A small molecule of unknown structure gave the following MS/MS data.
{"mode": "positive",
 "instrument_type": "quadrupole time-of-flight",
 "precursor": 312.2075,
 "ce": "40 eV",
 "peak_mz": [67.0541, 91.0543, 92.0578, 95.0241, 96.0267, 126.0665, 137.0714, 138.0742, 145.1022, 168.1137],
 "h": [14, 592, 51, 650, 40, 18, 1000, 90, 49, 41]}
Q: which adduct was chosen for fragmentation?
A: [M+H]+
Q: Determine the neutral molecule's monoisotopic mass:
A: 311.1998
Q: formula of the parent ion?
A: C19H26N3O+
Q: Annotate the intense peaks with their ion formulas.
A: 168.1137 C8H14N3O+; 145.1022 C11H13+; 137.0714 C7H9N2O+; 95.0241 C4H3N2O+; 91.0543 C7H7+
Q: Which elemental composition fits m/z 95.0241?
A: C4H3N2O+
Q: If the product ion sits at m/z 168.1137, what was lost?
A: C11H12
Q: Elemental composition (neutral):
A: C19H25N3O
Q: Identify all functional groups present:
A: amide; benzene ring; pyrazole
Q: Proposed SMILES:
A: N(C)(C(=O)c1ccn(C(C)C)n1)C1CCCC1c1ccccc1
Q: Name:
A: N-methyl-N-(2-phenylcyclopentyl)-1-(propan-2-yl)-1H-pyrazole-3-carboxamide
